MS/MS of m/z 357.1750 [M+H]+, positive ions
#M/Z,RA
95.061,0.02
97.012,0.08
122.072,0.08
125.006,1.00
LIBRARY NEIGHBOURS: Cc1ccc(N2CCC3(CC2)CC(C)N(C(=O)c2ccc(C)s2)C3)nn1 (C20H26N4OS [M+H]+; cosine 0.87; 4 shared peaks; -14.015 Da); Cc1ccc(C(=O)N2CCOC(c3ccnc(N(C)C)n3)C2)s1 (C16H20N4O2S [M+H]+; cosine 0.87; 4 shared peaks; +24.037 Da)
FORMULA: C19H24N4OS
GROUPS: amide, piperidine, pyrrolidine, thiophene
SMILES: C1CN(C(=O)c2ccc(C)s2)CCC12CCN(c1ccc(C)nn1)C2
NAME: 2-(6-methylpyridazin-3-yl)-8-(5-methylthiophene-2-carbonyl)-2,8-diazaspiro[4.5]decane
INSTRUMENT: Bruker timsTOF Pro 2
COLLISION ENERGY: 60 eV
CCS: 184.1
